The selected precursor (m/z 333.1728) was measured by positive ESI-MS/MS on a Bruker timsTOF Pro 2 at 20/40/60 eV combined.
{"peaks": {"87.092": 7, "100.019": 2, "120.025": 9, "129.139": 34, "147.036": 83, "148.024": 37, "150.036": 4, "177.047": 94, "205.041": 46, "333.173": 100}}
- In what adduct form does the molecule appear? [M+H]+
- Exact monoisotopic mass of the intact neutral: 332.1649
- Which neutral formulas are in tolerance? C17H21FN4O2 (+2.0 ppm), C17H29FOS2 (+3.4 ppm), C12H21F5N4O (+5.9 ppm), C14H22F6N2 (-9.6 ppm); 40 CHNOPSFCl formulas within 10 ppm
- Identify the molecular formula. C17H21FN4O2
- Loss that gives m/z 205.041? C7H16N2
- Groups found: amide, tertiary amine, benzene ring, piperazine, pyrimidine, aryl fluoride
- Structure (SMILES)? CC(C)N1CCN(C(=O)Cn2cnc3ccc(F)cc3c2=O)CC1
- Give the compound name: 6-fluoro-3-{2-oxo-2-[4-(propan-2-yl)piperazin-1-yl]ethyl}-3,4-dihydroquinazolin-4-one
